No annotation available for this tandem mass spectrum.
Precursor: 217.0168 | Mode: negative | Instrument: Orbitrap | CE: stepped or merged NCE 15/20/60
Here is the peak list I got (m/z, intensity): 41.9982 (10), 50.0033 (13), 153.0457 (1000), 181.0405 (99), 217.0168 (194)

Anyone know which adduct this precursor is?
[M-H]-
Molecule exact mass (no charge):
218.0247
Assigned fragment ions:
181.0405 C11H5N2O-; 153.0457 C10H5N2-
Which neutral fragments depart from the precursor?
ClH (hydrogen chloride) to 181.0405
What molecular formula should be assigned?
C11H7ClN2O
Sum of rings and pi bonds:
9
Resolved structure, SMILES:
Clc1ncoc1-c1c[nH]c2ccccc12
Annotated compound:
Streptochlorin
